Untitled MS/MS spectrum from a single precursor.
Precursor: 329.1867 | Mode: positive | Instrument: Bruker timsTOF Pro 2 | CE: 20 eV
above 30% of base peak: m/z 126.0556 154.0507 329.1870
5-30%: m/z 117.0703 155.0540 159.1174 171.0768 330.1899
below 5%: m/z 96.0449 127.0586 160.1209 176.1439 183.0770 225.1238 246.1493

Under [M+H]+, neutral M equals 329.1867 - 1.0073 = 328.1794 Da.
Of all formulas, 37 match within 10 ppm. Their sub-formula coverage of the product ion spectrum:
C16H25FN2O4 -1.3 ppm, 83%
C11H26ClFN6O2 +1.4 ppm, 55%
C10H26FN6O3P +1.9 ppm, 56%
C19H24N2O3 +2.2 ppm, 84%
C16H28N2O3S -8.0 ppm, 83%
Best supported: C19H24N2O3, mass error +2.2 ppm, RDBE 9.
Which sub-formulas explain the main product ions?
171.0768 C7H11N2O3+, loss of C12H14
159.1174 C12H15+, loss of C7H10N2O3
154.0507 C7H8NO3+, loss of C12H17N
126.0556 C6H8NO2+, loss of C13H17NO
117.0703 C9H9+, loss of C10H16N2O3
Fragment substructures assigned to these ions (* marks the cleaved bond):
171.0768 *N(*)C(=O)COCc1cc(C)on1
159.1174 *CC(C)(C)CC(*)c1ccccc1
154.0507 *C(=O)COCc1cc(C)on1
126.0556 *COCc1cc(C)on1
Our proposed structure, Cc1cc(COCC(=O)N2CC(C)(C)CC2c2ccccc2)no1, matches the formula C19H24N2O3.
